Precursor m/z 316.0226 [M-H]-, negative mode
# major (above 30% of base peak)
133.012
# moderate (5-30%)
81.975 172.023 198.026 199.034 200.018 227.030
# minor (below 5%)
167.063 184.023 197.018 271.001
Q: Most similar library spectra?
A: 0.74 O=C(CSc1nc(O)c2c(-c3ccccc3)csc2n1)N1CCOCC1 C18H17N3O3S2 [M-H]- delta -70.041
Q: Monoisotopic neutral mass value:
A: 317.0293
Q: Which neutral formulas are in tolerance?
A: C14H11N3O2S2 (+1.9 ppm), C9H6F3N7OS (-2.5 ppm), C9H12ClN7S2 (+4.6 ppm); 73 CHNOPSFCl formulas within 10 ppm
Q: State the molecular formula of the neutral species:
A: C14H11N3O2S2
Q: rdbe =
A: 11
Q: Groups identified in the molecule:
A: amide; thioether; benzene ring; thiophene; pyrimidine
Q: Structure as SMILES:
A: NC(=O)CSc1nc(O)c2c(-c3ccccc3)csc2n1
Q: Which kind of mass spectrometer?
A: Bruker timsTOF Pro 2
Q: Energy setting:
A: 60 eV
Q: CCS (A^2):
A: 245.2
